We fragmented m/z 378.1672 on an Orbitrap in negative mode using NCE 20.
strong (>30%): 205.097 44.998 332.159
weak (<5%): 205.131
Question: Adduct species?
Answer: [M+HCOO]-
Question: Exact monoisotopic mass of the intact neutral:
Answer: 333.1689
Question: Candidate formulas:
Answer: C17H23N3O4 (+0.4 ppm), C9H25ClFN7O3 (-0.4 ppm), C17H29ClFNS (-1.0 ppm), C11H24N7O3P (+3.5 ppm); 17 CHNOPSFCl formulas within 5 ppm
Question: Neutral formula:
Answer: C17H23N3O4
Question: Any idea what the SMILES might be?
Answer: N(C(=O)NC1CCOCC1)c1ccc2c(c1)CN(C(=O)OC)CC2
